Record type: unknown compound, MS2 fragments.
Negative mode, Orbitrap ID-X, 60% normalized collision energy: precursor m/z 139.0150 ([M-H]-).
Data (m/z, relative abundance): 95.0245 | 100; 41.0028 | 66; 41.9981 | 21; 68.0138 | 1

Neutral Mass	140.0222
Precursor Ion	C5H3N2O3-
Fragments	95.0245 C4H3N2O-, 41.9981 CNO-
Neutral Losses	CO2 (carbon dioxide) to 95.0245
Diagnostic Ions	41.9981 = cyanate
Formula	C5H4N2O3
Rdbe	5
Groups	carboxylic acid; pyrimidine
Smiles	c1(C(=O)O)cnc[nH]c1=O
Name	4-Hydroxypyrimidine-5-carboxylic acid
